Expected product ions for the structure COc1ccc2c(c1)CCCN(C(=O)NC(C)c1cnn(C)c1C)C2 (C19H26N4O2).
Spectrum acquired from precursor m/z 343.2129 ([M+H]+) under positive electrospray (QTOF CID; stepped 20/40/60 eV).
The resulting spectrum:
70.0296 = 3 "C3H4NO+", 97.0767 = 32 "C5H9N2+", 123.0922 = 100 "C7H11N2+", 135.0810 = 32 "C9H11O+", 161.0967 = 5 "C11H13O+", 166.0980 = 19 "C8H12N3O+"
204.1024 = 25 "C12H14NO2+", 221.1292 = 4 "C12H17N2O2+", 247.1449 = 9 "C14H19N2O2+", 343.2138 = 37 "C19H27N4O2+"
